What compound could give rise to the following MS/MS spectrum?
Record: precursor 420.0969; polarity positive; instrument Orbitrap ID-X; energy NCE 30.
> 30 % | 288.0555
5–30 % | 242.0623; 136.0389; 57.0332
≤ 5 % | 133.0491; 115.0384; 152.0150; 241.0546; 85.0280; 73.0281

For [M+H]+ the neutral molecule weighs 420.0969 - 1.0073 = 419.0896.
5 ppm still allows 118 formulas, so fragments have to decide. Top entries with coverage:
C17H17N5O6S -0.8 ppm, 100%
C15H11F2N9O4 -1.4 ppm, 100%
C18H23Cl2NO6 -1.5 ppm, 100%
The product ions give C17H17N5O6S and C15H11F2N9O4 the same support; formula: C17H17N5O6S (-0.8 ppm, RDBE 12).
Formulas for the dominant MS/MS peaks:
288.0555 C12H10N5O2S+, loss of an anhydropentose (C5H8O4)
241.0546 C12H9N4S+, loss of C5H9NO6
152.0150 C5H4N4S+, loss of C12H14NO6
136.0389 C7H6NO2+, loss of C10H12N4O4S
133.0491 C5H9O4+, loss of C12H9N5O2S
115.0384 C5H7O3+, loss of C12H11N5O3S
85.0280 C4H5O2+, loss of C13H13N5O4S
57.0332 C3H5O+, loss of C14H13N5O5S
Cleavage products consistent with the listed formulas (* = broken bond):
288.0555 *n1cnc2c(SCc3ccc([N+](=O)[O-])cc3)ncnc21
241.0546 *c1ccc(CSc2ncnc3c2ncn3*)cc1
152.0150 *Sc1ncnc2c1ncn2*
136.0389 *Cc1ccc([N+](=O)[O-])cc1
Annotation: O=[N+]([O-])c1ccc(CSc2ncnc3c2ncn3C2OC(CO)C(O)C2O)cc1, C17H17N5O6S
